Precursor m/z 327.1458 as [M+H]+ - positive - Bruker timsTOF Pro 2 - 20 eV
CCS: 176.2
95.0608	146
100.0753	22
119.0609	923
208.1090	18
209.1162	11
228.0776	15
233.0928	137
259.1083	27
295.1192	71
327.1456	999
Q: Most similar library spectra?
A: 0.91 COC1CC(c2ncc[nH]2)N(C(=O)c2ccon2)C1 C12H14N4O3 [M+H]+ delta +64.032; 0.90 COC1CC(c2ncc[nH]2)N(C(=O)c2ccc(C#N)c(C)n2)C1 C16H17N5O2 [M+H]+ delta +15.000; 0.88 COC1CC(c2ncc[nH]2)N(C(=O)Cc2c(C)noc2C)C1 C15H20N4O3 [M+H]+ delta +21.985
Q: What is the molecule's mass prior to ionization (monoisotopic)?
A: 326.1379
Q: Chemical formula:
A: C17H18N4O3
Q: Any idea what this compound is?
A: 4-{2-[(2S,4R)-2-(1H-imidazol-2-yl)-4-methoxypyrrolidin-1-yl]-2-oxoethoxy}benzonitrile
Q: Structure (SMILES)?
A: COC1CC(c2ncc[nH]2)N(C(=O)COc2ccc(C#N)cc2)C1
